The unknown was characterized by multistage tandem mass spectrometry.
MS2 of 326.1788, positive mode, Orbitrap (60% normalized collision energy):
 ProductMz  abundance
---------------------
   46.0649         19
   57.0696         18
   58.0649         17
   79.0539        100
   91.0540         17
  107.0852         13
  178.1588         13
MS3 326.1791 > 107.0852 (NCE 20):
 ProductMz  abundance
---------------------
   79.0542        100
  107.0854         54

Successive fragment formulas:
C17H28NO3S+ -(C9H17NO3S)-> C8H11+
ADDUCT	[M+H-H2O]+
FORMULA	C17H29NO4S
SMILES	CC(C)S(=O)(=O)CC(=O)N1CC(C)(C)OC2(CC3CCC2C3)C1
